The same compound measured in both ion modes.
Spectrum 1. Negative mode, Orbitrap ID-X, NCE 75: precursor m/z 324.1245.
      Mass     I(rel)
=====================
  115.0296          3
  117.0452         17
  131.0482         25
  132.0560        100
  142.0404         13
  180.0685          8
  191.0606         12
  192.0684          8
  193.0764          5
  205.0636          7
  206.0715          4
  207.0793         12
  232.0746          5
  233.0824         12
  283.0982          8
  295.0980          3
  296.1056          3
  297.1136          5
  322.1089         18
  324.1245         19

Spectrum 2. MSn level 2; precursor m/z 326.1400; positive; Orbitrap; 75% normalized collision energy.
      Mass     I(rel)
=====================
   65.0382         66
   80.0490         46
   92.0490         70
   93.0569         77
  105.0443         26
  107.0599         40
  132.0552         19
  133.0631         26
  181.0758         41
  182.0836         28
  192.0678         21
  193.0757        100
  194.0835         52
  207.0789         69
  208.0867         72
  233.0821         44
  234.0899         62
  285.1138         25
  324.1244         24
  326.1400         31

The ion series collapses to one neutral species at 325.1318 from 324.1245 as [M-H]-; 325.1327 from 326.1400 as [M+H]+.
FORMULA	C20H15N5
FRAGMENTS	from the [M-H]- precursor, 207.0793 C13H9N3-, 191.0606 C13H7N2-, 132.0560 C7H6N3-, 131.0482 C7H5N3-, 117.0452 C7H5N2-
SMILES	N(c1cccc(-c2nc3ccccc3[nH]2)c1)c1nc2ccccc2[nH]1
